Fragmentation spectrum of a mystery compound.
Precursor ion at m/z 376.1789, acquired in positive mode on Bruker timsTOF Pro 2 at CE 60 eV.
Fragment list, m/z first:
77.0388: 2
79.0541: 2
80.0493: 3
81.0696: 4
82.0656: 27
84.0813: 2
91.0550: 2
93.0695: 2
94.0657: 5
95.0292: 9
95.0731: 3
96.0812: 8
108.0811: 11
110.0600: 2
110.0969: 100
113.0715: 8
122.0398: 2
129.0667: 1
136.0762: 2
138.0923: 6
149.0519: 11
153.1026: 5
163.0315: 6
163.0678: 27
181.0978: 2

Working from [M+H]+: M = 376.1789 - 1.0073 = 375.1716 Da.
Taking C18H22FN5O3 from the 69 candidates at 10 ppm (+2.5 ppm error, RDBE 10).
Assign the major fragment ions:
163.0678 C9H8FN2+, loss of C9H15N3O3
149.0519 C8H6FN2+, loss of C10H17N3O3
113.0715 C5H9N2O+, loss of C13H14FN3O2
110.0969 C7H12N+, loss of C11H11FN4O3
108.0811 C7H10N+, loss of C11H13FN4O3
95.0292 C6H4F+, loss of C12H19N5O3
82.0656 C5H8N+, loss of C13H15FN4O3
The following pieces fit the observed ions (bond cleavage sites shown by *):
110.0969 *C1CCCN(C(*)C)C1
108.0811 *C1CCCN(C(*)C)C1
95.0292 *c1cccc(F)c1
82.0656 *C1CCCN(*)C1
Answer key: 1-(2-{3-[3-(3-fluorophenyl)-1,2,4-oxadiazol-5-yl]piperidin-1-yl}propanoyl)-3-methylurea (C18H22FN5O3); SMILES c1(-c2cccc(F)c2)noc(C2CCCN(C(C)C(=O)NC(=O)NC)C2)n1
